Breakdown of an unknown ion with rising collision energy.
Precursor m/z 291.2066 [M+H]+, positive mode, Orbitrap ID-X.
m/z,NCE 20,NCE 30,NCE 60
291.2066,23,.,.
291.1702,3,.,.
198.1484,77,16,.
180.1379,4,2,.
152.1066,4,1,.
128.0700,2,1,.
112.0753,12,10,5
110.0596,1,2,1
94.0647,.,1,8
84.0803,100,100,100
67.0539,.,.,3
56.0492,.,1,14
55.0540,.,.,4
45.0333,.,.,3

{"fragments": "198.1484 C11H20NO2+, 112.0753 C6H10NO+, 84.0803 C5H10N+, 56.0492 C3H6N+", "formula": "C17H26N2O2", "smiles": "CCC(C)C(O)C(=O)N1CCCC(Nc2ccccc2)C1"}
